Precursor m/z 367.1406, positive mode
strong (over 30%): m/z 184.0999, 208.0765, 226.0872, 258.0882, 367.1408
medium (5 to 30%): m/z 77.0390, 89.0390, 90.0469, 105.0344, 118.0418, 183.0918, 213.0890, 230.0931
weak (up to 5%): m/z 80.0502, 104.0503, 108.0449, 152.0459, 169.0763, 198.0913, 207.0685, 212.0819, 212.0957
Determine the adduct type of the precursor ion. [M+H]+
What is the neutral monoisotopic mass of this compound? 366.1328
Neutral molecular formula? C19H18N4O4
Formula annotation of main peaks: 258.0882 C13H12N3O3+; 226.0872 C14H12NO2+; 208.0765 C14H10NO+
Putative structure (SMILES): Cc1nn(Cc2ccc(C(=O)Nc3ccccc3O)cc2)c(C)c1[N+](=O)[O-]
Instrument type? Bruker timsTOF Pro 2
Collision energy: stepped 20/40/60 eV
CCS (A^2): 197.4
